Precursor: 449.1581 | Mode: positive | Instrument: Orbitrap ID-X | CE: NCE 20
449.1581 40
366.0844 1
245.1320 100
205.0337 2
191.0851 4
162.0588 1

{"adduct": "[M+H]+", "candidate_formulas": "C20H33O5PS2 (+0.3 ppm), C17H23F3N6O3S (+0.8 ppm), C14H28Cl2F2N8S (+1.2 ppm), C24H23F3O5 (+2.4 ppm), C13H30FN6O4PS2 (+3.7 ppm); 125 CHNOPSFCl formulas within 5 ppm", "formula": "C17H23F3N6O3S", "rdbe": "8", "smiles": "O=S(=O)(N1CCCCCC1)N1CCC(COc2ccc3nnc(C(F)(F)F)n3n2)C1"}
